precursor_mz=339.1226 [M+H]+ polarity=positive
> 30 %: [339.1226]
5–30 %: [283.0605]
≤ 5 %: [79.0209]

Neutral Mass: 338.1154
Candidate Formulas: C20H18O5 (-0.3 ppm), C18H20F2O2S (+0.3 ppm), C7H21Cl2FN8O2 (+1.4 ppm), C12H22N2O7S (+1.6 ppm); 40 CHNOPSFCl formulas within 5 ppm
Formula: C20H18O5
Fragments: 283.0605 C16H11O5+
Class: Isoflavonoids
Np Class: Shikimates and Phenylpropanoids / Isoflavonoids / Isoflavones
Smiles: CC1(C)CCc2c(cc3occ(-c4ccc(O)cc4)c(=O)c3c2O)O1
Name: Dihydroalpinumisoflavone
Main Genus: Erythrina
Instrument: Orbitrap ID-X
Collision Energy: 20% (normalized)
